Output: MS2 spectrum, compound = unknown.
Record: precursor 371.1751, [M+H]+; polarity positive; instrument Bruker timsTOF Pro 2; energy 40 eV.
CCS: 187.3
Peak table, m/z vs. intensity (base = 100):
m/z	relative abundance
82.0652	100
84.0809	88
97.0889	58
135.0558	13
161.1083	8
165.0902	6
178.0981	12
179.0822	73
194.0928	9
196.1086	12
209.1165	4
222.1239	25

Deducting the [M+H]+ adduct from the precursor gives 371.1751 - 1.0073 = 370.1678 Da.
The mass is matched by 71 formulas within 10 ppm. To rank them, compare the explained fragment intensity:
C14H20F2N8O2 +0.3 ppm, 100%
C16H26N4O4S +0.9 ppm, 100%
C17H19FN8O +3.3 ppm, 100%
C21H23FN2O3 -3.9 ppm, 100%
C18H27ClN2O4 +5.1 ppm, 100%
Fragment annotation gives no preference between C16H26N4O4S and C14H20F2N8O2; C16H26N4O4S is the formula (+0.9 ppm, RDBE 6).
Product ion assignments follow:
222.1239 C11H16N3O2+, loss of C5H11NO2S
179.0822 C9H11N2O2+, loss of C7H16N2O2S
97.0889 C6H11N+, loss of C10H16N3O4S
84.0809 C5H10N+, loss of C11H17N3O4S
82.0652 C5H8N+, loss of C11H19N3O4S
Fragment-to-structure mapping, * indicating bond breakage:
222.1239 *CCN(*)C(=O)c1n[nH]c2c1CC(C)OC2C
179.0822 *C(=O)c1n[nH]c2c1CC(C)OC2C
The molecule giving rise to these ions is CC1Cc2c(C(=O)N3CCN(S(C)(=O)=O)CC3(C)C)n[nH]c2C(C)O1 (C16H26N4O4S).
